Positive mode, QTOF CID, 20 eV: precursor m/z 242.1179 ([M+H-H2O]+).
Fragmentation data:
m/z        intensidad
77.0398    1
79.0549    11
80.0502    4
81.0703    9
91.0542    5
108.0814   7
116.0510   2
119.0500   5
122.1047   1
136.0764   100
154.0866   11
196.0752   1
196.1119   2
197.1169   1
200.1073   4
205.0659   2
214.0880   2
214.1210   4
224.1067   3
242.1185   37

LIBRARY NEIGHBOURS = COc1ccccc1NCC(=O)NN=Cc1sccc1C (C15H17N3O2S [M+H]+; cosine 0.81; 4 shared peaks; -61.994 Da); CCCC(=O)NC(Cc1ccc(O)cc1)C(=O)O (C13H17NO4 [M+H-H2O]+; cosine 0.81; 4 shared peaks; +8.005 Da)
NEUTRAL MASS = 259.1208
FORMULA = C15H17NO3
SMILES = OCc1ccc(OCc2noc3c2CCCC3)cc1
NAME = {4-[(4,5,6,7-tetrahydro-1,2-benzoxazol-3-yl)methoxy]phenyl}methanol
